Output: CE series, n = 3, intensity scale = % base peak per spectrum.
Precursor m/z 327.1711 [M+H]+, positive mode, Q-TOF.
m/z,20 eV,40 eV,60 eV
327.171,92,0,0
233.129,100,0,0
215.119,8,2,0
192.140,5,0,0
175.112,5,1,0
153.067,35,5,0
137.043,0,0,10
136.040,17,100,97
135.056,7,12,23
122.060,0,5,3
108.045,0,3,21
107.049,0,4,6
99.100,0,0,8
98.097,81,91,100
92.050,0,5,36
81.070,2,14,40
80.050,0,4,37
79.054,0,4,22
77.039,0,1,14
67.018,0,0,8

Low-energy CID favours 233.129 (C13H17N2O2+), whereas high-energy CID favours 98.097 (C6H12N+).
{"fragments": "233.129 C13H17N2O2+; 153.067 C7H9N2O2+; 136.040 C7H6NO2+; 135.056 C7H7N2O+; 108.045 C6H6NO+; 98.097 C6H12N+; 92.050 C6H6N+; 81.070 C6H9+", "formula": "C19H22N2O3", "smiles": "Cc1cc(=O)c(C(=O)NC2CCCCC2Oc2ccccc2)c[nH]1", "name": "6-methyl-4-oxo-N-(2-phenoxycyclohexyl)-1,4-dihydropyridine-3-carboxamide"}
